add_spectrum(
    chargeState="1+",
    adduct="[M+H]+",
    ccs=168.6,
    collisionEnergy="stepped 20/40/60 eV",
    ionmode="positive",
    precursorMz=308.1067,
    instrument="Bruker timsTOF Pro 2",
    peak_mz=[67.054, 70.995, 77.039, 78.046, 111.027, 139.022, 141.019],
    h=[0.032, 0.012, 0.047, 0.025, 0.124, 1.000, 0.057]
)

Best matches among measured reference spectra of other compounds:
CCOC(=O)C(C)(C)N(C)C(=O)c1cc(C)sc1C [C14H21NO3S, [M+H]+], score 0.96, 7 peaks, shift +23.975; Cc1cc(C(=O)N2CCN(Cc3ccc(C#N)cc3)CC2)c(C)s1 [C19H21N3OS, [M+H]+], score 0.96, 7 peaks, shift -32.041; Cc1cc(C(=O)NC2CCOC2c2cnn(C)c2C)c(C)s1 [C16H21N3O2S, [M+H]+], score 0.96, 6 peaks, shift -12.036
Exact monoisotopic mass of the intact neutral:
307.0991
Molecular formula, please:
C14H17N3O3S
PRECURSOR_FORMULA:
C14H18N3O3S+
MS2 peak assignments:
139.022 C7H7OS+, 111.027 C6H7S+
What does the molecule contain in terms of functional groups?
amide, alcohol, pyrrolidine, thiophene
Structure, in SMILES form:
Cc1sc(C)cc1C(=O)N1CC(O)CC1c1nc(C)no1
